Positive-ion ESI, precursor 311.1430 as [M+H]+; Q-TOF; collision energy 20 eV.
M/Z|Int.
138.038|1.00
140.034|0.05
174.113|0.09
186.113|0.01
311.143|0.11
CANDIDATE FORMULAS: C15H22N2O3S (+2.0 ppm), C9H23N6O2PS (+5.3 ppm), C17H20F2O3 (-7.5 ppm); 37 CHNOPSFCl formulas within 10 ppm
FORMULA: C15H22N2O3S
FRAGMENTS: 174.113 C8H16NO3+; 138.038 C7H8NS+
SMILES: COC(=O)CN(Cc1nc2c(s1)CCC2)C1CCOCC1
